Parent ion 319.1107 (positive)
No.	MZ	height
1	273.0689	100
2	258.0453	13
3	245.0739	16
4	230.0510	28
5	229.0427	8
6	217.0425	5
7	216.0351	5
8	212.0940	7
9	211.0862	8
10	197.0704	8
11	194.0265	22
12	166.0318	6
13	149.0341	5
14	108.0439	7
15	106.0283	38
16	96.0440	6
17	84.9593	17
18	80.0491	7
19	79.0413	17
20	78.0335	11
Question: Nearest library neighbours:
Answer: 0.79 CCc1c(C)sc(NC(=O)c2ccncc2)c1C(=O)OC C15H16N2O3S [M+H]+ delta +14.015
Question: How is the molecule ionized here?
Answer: [M+H]+
Question: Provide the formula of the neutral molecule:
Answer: C16H18N2O3S
Question: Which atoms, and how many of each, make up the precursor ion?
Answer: C16H19N2O3S+
Question: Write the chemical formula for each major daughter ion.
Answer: 273.0689 C14H13N2O2S+, 258.0453 C13H10N2O2S+, 245.0739 C13H13N2OS+, 230.0510 C12H10N2OS+, 194.0265 C9H8NO2S+, 106.0283 C6H4NO+, 79.0413 C5H5N+, 78.0335 C5H4N+
Question: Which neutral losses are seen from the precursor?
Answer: C2H6O (ethanol) to 273.0689
Question: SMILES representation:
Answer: CCOC(=O)c1c(NC(=O)c2cccnc2)sc(C)c1CC
Question: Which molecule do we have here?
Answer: GNF-Pf-1575
Question: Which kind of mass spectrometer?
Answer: Orbitrap ID-X
Question: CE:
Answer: NCE 60%
